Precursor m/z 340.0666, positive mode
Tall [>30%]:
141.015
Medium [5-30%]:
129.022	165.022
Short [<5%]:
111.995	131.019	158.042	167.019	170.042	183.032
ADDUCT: [M+H]+
CANDIDATE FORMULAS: C15H12ClF2N3O2 (+2.1 ppm), C21H10ClN3 (+8.8 ppm), C13H14FN5OS2 (-9.0 ppm); 95 CHNOPSFCl formulas within 10 ppm
FORMULA: C15H12ClF2N3O2
SMILES: O=C(CCNC(=O)c1ccc(F)cc1F)Nc1ccc(Cl)cn1
NAME: N-(5-chloropyridin-2-yl)-3-[(2,4-difluorophenyl)formamido]propanamide
INSTRUMENT: Bruker timsTOF Pro 2
COLLISION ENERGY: 40 eV
CCS: 174.5
